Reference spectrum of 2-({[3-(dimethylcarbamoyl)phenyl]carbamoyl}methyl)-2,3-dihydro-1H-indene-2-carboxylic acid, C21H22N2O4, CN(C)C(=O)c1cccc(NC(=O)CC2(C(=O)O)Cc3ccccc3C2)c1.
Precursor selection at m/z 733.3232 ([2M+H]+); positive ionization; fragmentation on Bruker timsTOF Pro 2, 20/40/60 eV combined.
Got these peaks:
(165.1026) 28; (276.1023) 22; (321.1608) 46; (349.1550) 29; (367.1655) 100; (733.3222) 4
Ion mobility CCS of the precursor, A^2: 266.5
